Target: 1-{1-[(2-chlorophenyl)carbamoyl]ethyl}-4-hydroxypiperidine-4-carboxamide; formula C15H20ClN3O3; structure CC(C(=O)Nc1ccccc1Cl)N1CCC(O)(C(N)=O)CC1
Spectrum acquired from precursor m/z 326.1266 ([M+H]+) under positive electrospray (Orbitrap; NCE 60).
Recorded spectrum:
(44.049 2), (56.049 16), (98.060 19), (110.060 2), (126.091 100),
(171.113 48)
